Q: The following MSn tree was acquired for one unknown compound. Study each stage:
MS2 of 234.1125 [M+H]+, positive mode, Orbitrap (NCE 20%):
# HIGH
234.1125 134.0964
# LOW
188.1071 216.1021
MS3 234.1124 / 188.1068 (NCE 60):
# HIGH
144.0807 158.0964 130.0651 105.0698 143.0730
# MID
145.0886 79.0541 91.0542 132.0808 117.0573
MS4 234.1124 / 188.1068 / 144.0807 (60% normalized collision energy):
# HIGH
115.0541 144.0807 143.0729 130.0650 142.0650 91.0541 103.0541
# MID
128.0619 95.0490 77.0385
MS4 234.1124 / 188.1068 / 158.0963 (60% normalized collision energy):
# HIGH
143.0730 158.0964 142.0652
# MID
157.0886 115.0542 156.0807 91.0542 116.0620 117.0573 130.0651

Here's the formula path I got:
C13H16NO3+, minus CH2O2 gives C12H14NO+, minus C2H4O gives C10H10N+
C13H16NO3+, minus CH2O2 gives C12H14NO+, minus CH2O gives C11H12N+
Formula: C13H15NO3
Smiles: Cc1c(C)cccc1N1CC(C(=O)O)CC1=O
